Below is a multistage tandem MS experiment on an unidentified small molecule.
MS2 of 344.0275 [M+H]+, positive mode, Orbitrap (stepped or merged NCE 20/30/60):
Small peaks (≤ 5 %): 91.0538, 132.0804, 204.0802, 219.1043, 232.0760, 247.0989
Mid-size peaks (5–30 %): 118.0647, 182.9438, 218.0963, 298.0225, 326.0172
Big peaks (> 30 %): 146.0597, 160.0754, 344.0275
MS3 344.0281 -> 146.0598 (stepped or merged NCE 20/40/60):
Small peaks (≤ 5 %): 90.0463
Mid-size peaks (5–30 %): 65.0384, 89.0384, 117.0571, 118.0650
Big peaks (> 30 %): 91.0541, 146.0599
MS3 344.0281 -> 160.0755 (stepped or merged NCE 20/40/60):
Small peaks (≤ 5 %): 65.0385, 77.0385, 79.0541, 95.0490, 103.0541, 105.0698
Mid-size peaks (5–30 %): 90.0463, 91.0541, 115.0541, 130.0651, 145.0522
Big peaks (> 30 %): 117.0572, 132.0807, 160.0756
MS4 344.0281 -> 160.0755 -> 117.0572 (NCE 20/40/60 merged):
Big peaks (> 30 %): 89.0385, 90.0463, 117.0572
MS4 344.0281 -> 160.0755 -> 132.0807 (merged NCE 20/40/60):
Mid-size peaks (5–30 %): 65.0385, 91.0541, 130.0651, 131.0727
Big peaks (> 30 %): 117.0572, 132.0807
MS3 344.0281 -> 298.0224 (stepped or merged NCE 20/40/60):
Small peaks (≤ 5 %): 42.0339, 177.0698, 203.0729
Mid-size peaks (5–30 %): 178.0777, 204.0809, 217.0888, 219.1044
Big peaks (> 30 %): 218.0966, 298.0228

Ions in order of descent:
C17H15BrNO2+ -(C8H7BrO)-> C9H8NO+
C17H15BrNO2+ -(C7H5BrO)-> C10H10NO+ -(C2H3O)-> C8H7N+
C17H15BrNO2+ -(C7H5BrO)-> C10H10NO+ -(CO)-> C9H10N+
C17H15BrNO2+ -(CH2O2)-> C16H13BrN+
Q: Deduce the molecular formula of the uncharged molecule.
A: C17H14BrNO2
Q: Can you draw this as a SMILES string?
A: CN1C(=O)C(CC(=O)c2ccc(Br)cc2)c2ccccc21
Q: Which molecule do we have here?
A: 3-(4-Bromophenacyl)-1-methyl-2-indolinone
